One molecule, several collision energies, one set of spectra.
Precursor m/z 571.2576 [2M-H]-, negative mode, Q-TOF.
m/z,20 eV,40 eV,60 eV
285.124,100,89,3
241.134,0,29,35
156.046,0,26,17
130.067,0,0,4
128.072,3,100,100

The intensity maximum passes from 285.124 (C16H17N2O3-) at low energy to 128.072 (C6H10NO2-) at high energy.
FORMULA	C16H18N2O3
SMILES	O=C(O)CC1CCCN1C(=O)Cc1c[nH]c2ccccc12
NAME	2-{1-[2-(1H-indol-3-yl)acetyl]pyrrolidin-2-yl}acetic acid
